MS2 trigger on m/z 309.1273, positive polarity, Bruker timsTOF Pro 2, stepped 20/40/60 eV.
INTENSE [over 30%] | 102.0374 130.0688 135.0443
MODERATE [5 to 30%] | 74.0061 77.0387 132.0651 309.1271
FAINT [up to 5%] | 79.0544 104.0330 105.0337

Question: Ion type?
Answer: [M+H]+
Question: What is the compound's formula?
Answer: C15H20N2O3S
Question: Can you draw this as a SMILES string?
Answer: CC(C(=O)NCc1ccc2c(c1)OCO2)N1CCSCC1
